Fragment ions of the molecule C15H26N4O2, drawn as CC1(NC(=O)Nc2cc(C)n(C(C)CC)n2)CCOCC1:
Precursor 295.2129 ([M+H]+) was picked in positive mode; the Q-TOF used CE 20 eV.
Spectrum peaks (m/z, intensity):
low abundance, <5%: [124.051]
less abundant, 5-30%: [141.078 / 180.114 / 295.213]
abundant, >30%: [197.140]
